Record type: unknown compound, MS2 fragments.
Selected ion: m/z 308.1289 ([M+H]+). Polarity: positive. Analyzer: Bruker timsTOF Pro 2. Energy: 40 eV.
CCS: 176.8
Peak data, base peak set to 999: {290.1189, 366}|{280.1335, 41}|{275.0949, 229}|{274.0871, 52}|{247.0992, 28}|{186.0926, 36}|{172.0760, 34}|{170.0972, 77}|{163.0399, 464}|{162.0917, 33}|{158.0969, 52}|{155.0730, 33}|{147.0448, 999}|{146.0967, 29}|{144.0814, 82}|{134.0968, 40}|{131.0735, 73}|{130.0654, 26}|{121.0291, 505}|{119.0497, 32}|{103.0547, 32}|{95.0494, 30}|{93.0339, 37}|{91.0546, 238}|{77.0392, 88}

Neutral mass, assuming [M+H]+: 308.1289 - 1.0073 = 307.1216 Da.
Candidate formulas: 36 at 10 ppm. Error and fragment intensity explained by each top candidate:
C12H17N7OS +0.3 ppm, 98%
C10H19FN5O3P +2.2 ppm, 99%
C19H17NO3 +2.5 ppm, 99%
Rather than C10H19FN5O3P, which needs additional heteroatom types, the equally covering C19H17NO3 is selected (+2.5 ppm, RDBE 12).
Assigned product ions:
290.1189 C19H16NO2+, loss of water (H2O)
275.0949 C18H13NO2+, loss of CH5O
147.0448 C9H7O2+, loss of C10H11NO
91.0546 C7H7+, loss of C12H11NO3; benzyl/tropylium
77.0392 C6H5+, loss of C13H13NO3; phenyl
Verdict: CCc1cccc(C)c1NC(=O)c1cc(=O)c2ccccc2o1 (formula C19H17NO3).
